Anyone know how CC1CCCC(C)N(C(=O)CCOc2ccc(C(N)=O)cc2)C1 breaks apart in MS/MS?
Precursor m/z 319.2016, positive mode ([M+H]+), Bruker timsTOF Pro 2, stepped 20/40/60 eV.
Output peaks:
(69.070) 8
(72.045) 7
(126.129) 4
(128.144) 10
(149.061) 2
(154.124) 8
(182.155) 100
(302.175) 11
(319.202) 52
Collision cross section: 185.2
